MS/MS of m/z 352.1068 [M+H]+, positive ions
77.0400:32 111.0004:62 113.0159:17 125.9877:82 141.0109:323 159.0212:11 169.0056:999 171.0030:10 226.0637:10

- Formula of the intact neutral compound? C16H18ClN3O4
- Formula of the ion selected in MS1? C16H19ClN3O4+
- Unsaturation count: 9
- Structure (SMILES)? O1C(C)CN(C(=O)c2cc(Cl)cc(OC)c2)CC1c1nnc(C)o1
- Instrument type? Bruker timsTOF Pro 2
- Which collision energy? 40 eV
- CCS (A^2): 181.6
